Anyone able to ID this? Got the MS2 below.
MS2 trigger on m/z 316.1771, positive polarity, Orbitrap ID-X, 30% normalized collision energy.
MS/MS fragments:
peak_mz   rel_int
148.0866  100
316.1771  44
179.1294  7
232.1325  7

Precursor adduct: [M+H]+. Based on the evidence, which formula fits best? C16H21N5O2. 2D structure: Cc1ccc(N2CC(N(C)C(=O)Cc3c(C)noc3C)C2)nn1.
